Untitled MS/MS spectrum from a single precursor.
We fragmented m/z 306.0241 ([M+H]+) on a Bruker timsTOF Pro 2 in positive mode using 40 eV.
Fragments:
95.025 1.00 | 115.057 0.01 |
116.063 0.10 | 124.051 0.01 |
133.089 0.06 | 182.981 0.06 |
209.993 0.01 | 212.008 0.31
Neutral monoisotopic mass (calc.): 305.0164. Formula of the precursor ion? C13H13BrN3O+. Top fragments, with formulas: 212.008 C9H11BrN+; 182.981 C8H8Br+; 133.089 C9H11N+; 116.063 C9H8+; 95.025 C4H3N2O+. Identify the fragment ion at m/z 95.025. C4H3N2O+. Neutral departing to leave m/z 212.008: C4H2N2O. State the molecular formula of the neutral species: C13H12BrN3O. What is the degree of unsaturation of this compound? 9. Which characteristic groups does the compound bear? amide; benzene ring; pyrazole; aryl bromide. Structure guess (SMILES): O=C(c1cc[nH]n1)N1CCc2cc(Br)ccc2C1.
